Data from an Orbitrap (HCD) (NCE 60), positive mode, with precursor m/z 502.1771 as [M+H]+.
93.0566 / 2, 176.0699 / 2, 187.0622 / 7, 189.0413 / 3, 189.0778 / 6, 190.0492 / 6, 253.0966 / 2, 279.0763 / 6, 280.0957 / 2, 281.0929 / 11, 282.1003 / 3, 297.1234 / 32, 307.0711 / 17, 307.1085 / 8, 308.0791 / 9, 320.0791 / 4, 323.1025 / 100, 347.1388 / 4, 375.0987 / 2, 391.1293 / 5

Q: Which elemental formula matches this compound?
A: C28H24FN3O5
Q: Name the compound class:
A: Organic oxygen compounds > Organooxygen compounds > Ethers
Q: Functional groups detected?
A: amide; methoxy; benzene ring; pyridine; aryl fluoride
Q: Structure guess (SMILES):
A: COc1cc2nccc(Oc3ccc(NC(=O)C4(C(=O)Nc5ccc(F)cc5)CC4)cc3)c2cc1OC
Q: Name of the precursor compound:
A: Cabozantinib
